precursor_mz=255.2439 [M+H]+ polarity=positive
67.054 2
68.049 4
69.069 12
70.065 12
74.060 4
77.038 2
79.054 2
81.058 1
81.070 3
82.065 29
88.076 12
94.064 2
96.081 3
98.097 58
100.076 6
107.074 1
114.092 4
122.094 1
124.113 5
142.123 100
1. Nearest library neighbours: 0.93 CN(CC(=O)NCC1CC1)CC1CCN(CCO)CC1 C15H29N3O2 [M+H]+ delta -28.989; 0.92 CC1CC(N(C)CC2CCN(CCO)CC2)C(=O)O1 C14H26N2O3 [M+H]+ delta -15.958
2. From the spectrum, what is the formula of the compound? C15H30N2O
3. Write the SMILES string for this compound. OCCN1CCC(CNC2CCCCCC2)CC1
4. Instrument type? Bruker timsTOF Pro 2
5. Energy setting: 60 eV
6. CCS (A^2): 161.0
